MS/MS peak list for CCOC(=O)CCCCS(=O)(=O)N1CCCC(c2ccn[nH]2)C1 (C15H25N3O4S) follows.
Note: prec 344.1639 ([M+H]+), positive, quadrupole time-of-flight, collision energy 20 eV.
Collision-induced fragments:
101.0609|4% "C5H9O2+"
129.0919|8% "C7H13O2+"
152.1191|7% "C8H14N3+"
298.1228|100% "C13H20N3O3S+"
344.1644|62% "C15H26N3O4S+"
Collision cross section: 177.1
